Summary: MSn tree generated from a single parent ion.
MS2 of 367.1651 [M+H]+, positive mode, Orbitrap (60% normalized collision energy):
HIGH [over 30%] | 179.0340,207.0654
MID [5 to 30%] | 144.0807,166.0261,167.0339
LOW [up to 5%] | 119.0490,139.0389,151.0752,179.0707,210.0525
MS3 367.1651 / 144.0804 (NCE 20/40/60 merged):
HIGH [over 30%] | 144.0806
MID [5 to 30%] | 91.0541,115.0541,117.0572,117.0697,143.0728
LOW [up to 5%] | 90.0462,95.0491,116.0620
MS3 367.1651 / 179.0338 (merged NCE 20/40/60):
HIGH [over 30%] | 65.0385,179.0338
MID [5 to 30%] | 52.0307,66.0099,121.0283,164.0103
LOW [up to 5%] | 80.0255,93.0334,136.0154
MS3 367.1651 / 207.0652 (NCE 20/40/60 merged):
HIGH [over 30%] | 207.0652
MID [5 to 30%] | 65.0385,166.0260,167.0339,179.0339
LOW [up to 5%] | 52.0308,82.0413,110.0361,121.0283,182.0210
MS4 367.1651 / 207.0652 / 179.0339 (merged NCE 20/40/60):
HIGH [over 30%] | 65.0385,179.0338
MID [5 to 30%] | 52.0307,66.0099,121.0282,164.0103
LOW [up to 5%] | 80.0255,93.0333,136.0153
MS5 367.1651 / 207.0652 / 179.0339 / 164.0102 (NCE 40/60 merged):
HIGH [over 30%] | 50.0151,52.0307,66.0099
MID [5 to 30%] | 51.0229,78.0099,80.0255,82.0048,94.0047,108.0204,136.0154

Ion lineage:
C21H23N2O4+, minus C11H13NO4 gives C10H10N+
C21H23N2O4+, minus C12H16N2 gives C9H7O4+
C21H23N2O4+, minus C10H12N2 gives C11H11O4+, minus C2H4 gives C9H7O4+, minus CH3 gives C8H4O4+
{"formula": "C21H22N2O4", "smiles": "COc1cc2c(cc1C(=O)NCCc1c[nH]c3ccccc13)OCCCO2"}
